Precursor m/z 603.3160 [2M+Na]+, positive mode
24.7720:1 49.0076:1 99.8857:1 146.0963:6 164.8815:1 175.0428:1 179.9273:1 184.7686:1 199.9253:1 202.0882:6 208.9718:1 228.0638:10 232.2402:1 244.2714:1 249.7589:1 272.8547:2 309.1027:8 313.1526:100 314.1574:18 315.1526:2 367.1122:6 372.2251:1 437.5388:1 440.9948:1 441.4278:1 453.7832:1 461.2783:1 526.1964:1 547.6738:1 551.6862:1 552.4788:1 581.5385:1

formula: C16H22N2O3
fragments: 313.1526 C16H22N2NaO3+, 228.0638 C11H11NNaO3+, 202.0882 C12H12NO2+, 146.0963 C10H12N+
smiles: COc1cccc2c1OCC(NC(=O)NC1CCCC1)C2
instrument: Bruker timsTOF Pro 2
collision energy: 60 eV
ccs: 292.4
